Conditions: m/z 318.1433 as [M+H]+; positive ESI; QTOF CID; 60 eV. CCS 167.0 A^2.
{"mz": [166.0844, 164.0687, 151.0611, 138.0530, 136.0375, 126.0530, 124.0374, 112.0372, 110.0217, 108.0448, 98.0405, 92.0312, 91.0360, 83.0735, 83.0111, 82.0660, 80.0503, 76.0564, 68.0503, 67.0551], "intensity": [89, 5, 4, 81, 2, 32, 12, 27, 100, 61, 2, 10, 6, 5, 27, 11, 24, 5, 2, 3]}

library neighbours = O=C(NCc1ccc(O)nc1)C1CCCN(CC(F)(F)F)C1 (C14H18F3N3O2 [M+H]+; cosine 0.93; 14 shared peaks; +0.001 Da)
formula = C14H18F3N3O2
smiles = c1ccnc(CNC(=O)C2CCCN(CC(F)(F)F)C2)c1O
